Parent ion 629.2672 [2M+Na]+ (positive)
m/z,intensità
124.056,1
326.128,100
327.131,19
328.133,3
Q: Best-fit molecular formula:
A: C16H18FN3O2
Q: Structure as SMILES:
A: Cc1nc(C(NC(=O)C2CCCC2)c2ccccc2F)no1
Q: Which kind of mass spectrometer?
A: Bruker timsTOF Pro 2
Q: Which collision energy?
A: 20/40/60 eV combined
Q: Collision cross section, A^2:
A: 253.5
